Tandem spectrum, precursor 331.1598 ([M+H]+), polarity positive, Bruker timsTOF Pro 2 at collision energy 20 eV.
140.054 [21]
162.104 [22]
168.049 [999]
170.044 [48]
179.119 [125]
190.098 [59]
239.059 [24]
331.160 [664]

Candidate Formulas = C13H25ClF2N2O3 (+1.1 ppm), C17H22N4OS (+3.3 ppm), C16H24ClFN2O2 (+4.5 ppm), C14H26N4OS2 (-6.9 ppm), C14H28F2O2S2 (+8.0 ppm); 45 CHNOPSFCl formulas within 10 ppm
Formula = C17H22N4OS
Fragments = 190.098 C10H12N3O+; 168.049 C8H10NOS+
Smiles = CCCc1nc(C)c(C(=O)N2CCN(c3ccccn3)CC2)s1
Name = 1-(4-methyl-2-propyl-1,3-thiazole-5-carbonyl)-4-(pyridin-2-yl)piperazine
